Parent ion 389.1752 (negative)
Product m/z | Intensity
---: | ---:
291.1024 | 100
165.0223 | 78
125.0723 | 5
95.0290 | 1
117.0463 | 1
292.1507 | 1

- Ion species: [M-H]-
- Formulas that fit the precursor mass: C20H27ClN4O2 (+0.6 ppm), C16H25F3N6S (+2.9 ppm), C10H31ClN10S2 (-9.8 ppm); 100 CHNOPSFCl formulas within 10 ppm
- what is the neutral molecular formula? C20H27ClN4O2
- Connectivity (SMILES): Cn1c(CNC(=O)C2CCCN2C(=O)CC(C)(C)C)nc2cccc(Cl)c21
- Instrument: Bruker timsTOF Pro 2
- Collision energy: 40 eV
- CCS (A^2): 195.8
